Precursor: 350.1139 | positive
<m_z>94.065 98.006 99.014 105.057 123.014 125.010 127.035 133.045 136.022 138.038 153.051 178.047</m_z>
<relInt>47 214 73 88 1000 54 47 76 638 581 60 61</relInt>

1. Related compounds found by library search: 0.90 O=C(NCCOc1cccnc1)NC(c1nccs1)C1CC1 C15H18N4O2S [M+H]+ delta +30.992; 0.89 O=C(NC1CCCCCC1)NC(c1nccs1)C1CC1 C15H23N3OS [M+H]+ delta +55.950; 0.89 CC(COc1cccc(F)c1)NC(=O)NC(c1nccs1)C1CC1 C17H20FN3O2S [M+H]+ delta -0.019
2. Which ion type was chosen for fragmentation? [M+H]+
3. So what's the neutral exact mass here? 349.1060
4. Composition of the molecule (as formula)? C17H17F2N3OS
5. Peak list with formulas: 138.038 C7H8NS+, 133.045 C9H6F+, 123.014 C6H5NS+, 99.014 C4H5NS+, 98.006 C4H4NS+
6. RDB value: 10
7. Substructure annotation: urea; benzene ring; thiazole; aryl fluoride
8. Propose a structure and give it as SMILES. C1(C(NC(=O)N2CCc3c(F)ccc(F)c3C2)c2nccs2)CC1
9. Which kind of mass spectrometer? Bruker timsTOF Pro 2
10. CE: 60 eV
11. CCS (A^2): 178.9
